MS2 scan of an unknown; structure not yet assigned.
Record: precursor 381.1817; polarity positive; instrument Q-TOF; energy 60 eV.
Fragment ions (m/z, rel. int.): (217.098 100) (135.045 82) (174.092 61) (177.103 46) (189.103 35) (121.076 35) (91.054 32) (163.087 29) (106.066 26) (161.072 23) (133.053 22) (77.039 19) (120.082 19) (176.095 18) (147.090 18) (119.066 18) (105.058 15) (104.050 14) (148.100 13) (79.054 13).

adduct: [M+H]+
formula: C22H24N2O4
smiles: CC1(C)Cc2cccc(OCC(=O)Nc3ccc(N4CCCC4=O)cc3)c2O1
